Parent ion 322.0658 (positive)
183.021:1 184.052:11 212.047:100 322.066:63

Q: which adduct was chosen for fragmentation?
[M+H]+
Enter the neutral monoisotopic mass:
321.0590
Which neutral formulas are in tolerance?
C22H8FNO (-1.5 ppm), C16H16ClNO2S (-1.6 ppm), C9H15F4N3OS2 (-2.3 ppm); 36 CHNOPSFCl formulas within 5 ppm
What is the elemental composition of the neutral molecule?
C16H16ClNO2S
Product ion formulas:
212.047 C10H11ClNO2+; 184.052 C9H11ClNO+
Predicted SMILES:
COC(=O)C(c1ccccc1Cl)N1CCc2sccc2C1
What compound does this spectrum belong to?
clopidogrel
Instrument:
Orbitrap ID-X
CE:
NCE 15%
